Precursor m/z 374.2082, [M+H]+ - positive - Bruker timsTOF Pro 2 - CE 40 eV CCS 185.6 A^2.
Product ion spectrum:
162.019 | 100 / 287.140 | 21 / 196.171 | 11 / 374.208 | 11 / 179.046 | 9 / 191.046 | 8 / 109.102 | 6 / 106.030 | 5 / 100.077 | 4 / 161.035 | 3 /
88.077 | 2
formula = C20H27N3O4
smiles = O=C(NCC1(CN2CCOCC2)CCCCC1)c1ncoc1-c1ccco1
